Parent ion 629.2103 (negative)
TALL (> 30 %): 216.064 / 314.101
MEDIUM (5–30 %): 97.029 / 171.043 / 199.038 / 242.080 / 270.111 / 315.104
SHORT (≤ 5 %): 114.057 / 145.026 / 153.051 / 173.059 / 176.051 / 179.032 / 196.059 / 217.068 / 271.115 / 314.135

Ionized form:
[2M-H]-
What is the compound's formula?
C15H16F3NO3
What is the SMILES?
O=C(CCc1cccc(C(F)(F)F)c1)NC1CC(C(=O)O)C1
Which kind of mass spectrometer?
Bruker timsTOF Pro 2
Which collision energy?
60 eV
CCS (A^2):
242.7
